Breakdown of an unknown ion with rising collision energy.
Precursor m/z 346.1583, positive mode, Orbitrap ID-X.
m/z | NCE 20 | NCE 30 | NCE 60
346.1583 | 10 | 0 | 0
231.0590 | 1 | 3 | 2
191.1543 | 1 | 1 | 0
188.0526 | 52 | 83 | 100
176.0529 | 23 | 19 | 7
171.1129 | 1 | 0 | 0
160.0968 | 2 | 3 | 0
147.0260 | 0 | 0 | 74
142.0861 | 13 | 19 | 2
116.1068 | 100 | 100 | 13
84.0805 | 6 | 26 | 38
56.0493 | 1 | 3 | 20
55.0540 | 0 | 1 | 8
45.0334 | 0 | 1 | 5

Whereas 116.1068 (C6H14NO+) is the most intense fragment under gentle conditions, 188.0526 (C11H10NS+) prevails under harsh ones.
How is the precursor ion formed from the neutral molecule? [M+H]+. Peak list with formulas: 188.0526 C11H10NS+; 176.0529 C10H10NS+; 142.0861 C7H12NO2+; 116.1068 C6H14NO+; 84.0805 C5H10N+; 56.0493 C3H6N+. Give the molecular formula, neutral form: C18H23N3O2S. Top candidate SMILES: COCC1CCN(C(=O)NCc2ccc(-c3csc(C)n3)cc2)C1.
